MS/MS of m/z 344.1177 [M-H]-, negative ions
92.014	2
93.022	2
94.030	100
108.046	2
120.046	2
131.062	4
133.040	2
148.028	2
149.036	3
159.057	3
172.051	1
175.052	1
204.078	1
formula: C18H20ClN3O2
groups: amide, tertiary amine, benzene ring, pyridine, piperazine, aryl chloride
smiles: CC(c1ccc(Cl)cc1)N1CCN(C(=O)c2cccc(=O)[nH]2)CC1
instrument: Bruker timsTOF Pro 2
collision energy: 60 eV
ccs: 191.1
